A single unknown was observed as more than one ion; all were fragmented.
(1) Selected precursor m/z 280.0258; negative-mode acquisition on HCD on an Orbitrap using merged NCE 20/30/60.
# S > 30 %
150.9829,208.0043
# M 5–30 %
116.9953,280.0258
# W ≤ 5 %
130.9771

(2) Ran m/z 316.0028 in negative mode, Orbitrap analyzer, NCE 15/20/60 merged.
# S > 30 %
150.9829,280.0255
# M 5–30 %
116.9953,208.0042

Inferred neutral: 281.0331 from 280.0258 as [M-H]-; 281.0334 from 316.0028 as [M+Cl]-
- Elemental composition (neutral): C10H10F3NO3S
- Which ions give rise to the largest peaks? from the [M+Cl]- precursor, 280.0255 C10H9F3NO3S-, 150.9829 C5H2F3S-
- Top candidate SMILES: FC(F)(F)c1sccc1C(=O)N(C)CCC(=O)O
